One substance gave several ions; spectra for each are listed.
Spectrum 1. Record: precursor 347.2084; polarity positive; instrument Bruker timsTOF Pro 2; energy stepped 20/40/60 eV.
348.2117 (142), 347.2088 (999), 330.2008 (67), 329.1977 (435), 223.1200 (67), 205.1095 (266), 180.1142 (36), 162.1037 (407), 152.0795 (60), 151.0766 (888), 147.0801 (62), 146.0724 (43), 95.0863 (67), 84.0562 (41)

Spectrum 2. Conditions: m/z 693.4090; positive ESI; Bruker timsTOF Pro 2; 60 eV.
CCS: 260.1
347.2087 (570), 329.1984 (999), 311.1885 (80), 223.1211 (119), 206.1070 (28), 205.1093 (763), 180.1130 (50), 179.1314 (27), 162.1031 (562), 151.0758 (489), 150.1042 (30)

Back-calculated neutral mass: 346.2011 from 347.2084 as [M+H]+; 346.2009 from 693.4090 as [2M+H]+.
Deduce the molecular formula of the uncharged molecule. C18H26N4O3. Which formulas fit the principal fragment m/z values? from the [2M+H]+ precursor, 347.2087 C18H27N4O3+, 329.1984 C18H25N4O2+, 205.1093 C10H13N4O+, 162.1031 C9H12N3+, 151.0758 C9H11O2+. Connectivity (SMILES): C1(O)CC(c2nncn2C)CC1CNC(=O)c1cc(CC)c(CC)o1.
